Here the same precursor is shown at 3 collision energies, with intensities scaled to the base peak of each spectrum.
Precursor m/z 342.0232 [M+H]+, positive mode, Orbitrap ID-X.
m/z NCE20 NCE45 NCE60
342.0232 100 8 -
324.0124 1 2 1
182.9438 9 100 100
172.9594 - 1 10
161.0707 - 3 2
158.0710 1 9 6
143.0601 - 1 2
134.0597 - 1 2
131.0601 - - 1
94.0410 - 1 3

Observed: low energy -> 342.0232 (C16H13BrN3O+) base peak; high energy -> 182.9438 (C7H4BrO+) base peak.
Neutral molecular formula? C16H12BrN3O
SMILES: O=C(Nc1ccc(-c2ccn[nH]2)cc1)c1ccc(Br)cc1
